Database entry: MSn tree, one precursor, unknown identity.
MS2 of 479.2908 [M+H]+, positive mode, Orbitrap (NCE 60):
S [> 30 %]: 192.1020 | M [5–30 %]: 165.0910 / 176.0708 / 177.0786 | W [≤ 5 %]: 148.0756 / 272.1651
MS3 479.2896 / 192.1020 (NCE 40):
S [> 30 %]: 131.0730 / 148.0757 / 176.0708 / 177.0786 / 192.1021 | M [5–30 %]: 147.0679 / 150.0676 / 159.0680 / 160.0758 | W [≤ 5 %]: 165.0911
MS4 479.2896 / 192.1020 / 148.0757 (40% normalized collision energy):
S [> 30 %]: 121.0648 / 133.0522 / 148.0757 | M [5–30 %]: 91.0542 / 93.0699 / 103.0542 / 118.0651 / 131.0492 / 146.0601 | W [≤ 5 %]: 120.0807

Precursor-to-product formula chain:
C29H39N2O4+, minus C18H25NO2 gives C11H14NO2+, minus C2H4O gives C9H10NO+
FORMULA	C29H38N2O4
CLASS	Tetrahydroisoquinolines
SMILES	COc1cc2c(cc1OC)C(CC1=C(CC)CN3CCc4cc(OC)c(OC)cc4C3C1)NCC2
NAME	Dehydroemetine
